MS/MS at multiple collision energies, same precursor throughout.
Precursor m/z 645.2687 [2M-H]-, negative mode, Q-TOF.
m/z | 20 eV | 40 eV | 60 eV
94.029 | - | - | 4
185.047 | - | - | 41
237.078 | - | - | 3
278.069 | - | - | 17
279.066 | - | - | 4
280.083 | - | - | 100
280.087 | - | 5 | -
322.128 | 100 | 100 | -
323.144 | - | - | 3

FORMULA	C17H17N5O2
SMILES	CC(C)Oc1ccc(C(=O)Nc2cccc(-c3nnc[nH]3)c2)cn1
